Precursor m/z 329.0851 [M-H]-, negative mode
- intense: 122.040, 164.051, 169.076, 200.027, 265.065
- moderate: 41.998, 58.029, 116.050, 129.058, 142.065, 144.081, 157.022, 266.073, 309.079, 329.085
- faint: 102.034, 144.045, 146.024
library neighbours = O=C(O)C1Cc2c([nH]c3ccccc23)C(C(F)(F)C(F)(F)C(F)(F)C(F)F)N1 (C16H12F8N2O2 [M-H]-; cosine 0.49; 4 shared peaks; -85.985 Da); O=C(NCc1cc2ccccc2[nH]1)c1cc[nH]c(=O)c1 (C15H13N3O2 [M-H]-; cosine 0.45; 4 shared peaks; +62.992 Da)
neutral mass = 330.0935
candidate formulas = C18H18O4S (-0.6 ppm), C10H20ClFN4O3S (-1.5 ppm), C11H12F6N4O (+2.6 ppm), C18H16ClFN2O (-3.5 ppm); 42 CHNOPSFCl formulas within 5 ppm
formula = C18H16ClFN2O
fragments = 169.076 C11H9N2-; 142.065 C10H8N-; 122.040 C7H5FN-
smiles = O=C(CCc1ccc2[nH]ccc2c1)NCc1ccc(F)c(Cl)c1
name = N-[(3-CHLORO-4-FLUOROPHENYL)METHYL]-3-(1H-INDOL-5-YL)PROPANAMIDE
instrument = Orbitrap ID-X
collision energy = NCE 45%
